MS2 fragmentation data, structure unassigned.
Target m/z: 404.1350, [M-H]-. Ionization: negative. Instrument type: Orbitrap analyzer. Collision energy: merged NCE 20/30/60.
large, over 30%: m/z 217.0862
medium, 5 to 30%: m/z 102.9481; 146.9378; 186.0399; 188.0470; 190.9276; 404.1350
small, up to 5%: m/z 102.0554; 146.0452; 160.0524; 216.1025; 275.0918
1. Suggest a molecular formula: C20H23NO8
2. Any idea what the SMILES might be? C(=O)(COc1ccc2c(CCC)cc(=O)oc2c1C)NC(CCC(=O)O)C(=O)O
3. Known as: EiM07-16914
